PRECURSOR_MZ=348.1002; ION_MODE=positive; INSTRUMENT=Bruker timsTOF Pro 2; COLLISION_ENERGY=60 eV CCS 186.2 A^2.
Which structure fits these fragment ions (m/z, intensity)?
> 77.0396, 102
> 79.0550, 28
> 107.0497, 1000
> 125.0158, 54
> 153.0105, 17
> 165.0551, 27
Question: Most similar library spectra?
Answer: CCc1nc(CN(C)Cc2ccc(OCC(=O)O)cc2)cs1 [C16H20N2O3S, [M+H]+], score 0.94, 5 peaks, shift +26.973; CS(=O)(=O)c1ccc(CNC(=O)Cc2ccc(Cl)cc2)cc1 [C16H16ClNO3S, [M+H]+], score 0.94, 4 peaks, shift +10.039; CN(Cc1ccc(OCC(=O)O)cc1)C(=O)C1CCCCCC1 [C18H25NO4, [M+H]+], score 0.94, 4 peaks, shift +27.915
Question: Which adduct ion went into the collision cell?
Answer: [M+H]+
Question: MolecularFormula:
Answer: C18H18ClNO4
Question: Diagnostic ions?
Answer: 125.0158 = chlorobenzyl, 107.0497 = hydroxybenzyl, 77.0396 = phenyl
Question: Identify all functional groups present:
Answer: carboxylic acid; amide; benzene ring; aryl chloride
Question: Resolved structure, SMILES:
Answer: Cc1ccc(C(=O)N(C)Cc2ccc(OCC(=O)O)cc2)cc1Cl
